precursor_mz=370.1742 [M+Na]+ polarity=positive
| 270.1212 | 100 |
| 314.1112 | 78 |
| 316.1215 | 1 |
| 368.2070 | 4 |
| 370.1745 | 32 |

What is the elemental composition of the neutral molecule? C18H25N3O4
Suggested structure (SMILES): CC(C)(C)OC(=O)NCCNC(=O)C1CC(=O)N(c2ccccc2)C1
Which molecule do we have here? tert-butyl N-{2-[(5-oxo-1-phenylpyrrolidin-3-yl)formamido]ethyl}carbamate
MS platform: Bruker timsTOF Pro 2
Energy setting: stepped 20/40/60 eV
CCS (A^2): 186.0
